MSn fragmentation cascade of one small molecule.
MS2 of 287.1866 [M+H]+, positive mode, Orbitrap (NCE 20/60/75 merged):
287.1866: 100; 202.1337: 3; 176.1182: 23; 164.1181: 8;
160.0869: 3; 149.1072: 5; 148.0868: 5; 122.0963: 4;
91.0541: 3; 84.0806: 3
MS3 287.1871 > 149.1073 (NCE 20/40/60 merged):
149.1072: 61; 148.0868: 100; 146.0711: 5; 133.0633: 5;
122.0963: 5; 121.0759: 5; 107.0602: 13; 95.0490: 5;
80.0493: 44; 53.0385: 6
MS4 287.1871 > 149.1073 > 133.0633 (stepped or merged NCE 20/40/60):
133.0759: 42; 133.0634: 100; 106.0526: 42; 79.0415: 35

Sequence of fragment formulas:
C16H23N4O+ -(C7H10N2O)-> C9H13N2+
{"formula": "C16H22N4O", "smiles": "O=C1CC2(CCN(c3ncnc4c3CCCCC4)C2)CN1"}
